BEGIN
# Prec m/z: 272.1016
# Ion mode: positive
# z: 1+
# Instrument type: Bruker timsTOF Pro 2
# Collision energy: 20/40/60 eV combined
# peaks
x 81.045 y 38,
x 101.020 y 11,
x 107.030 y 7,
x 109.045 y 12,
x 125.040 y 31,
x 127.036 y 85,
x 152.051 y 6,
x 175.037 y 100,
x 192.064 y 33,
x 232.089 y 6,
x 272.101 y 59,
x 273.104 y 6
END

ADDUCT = [M+H]+
FORMULA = C12H12F3N3O
SMILES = C(NCc1c(F)cccc1OC(F)F)c1cc[nH]n1
